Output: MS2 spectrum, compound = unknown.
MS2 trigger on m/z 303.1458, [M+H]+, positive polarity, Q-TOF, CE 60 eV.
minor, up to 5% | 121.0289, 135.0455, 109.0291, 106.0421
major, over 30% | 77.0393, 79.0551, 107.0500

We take [M+H]+, so the intact neutral weighs 303.1458 - 1.0073 = 302.1385 Da.
10 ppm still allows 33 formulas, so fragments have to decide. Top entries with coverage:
C12H19FN4O4 -1.7 ppm, 100%
C15H18N4O3 +2.1 ppm, 100%
C13H23N2O4P -3.4 ppm, 100%
Result: C15H18N4O3 (+2.1 ppm, RDBE 9). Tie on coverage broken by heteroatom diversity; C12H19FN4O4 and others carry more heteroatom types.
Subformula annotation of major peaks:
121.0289 C7H5O2+, loss of C8H14N4O
107.0500 C7H7O+, loss of C8H12N4O2
79.0551 C6H7+, loss of C9H12N4O3
77.0393 C6H5+, loss of C9H14N4O3
Substructure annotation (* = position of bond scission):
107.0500 *c1ccoc1C1CC1
So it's O=C(c1ccoc1C1CC1)N1CCC(O)(Cn2ccnn2)C1, which fits C15H18N4O3.
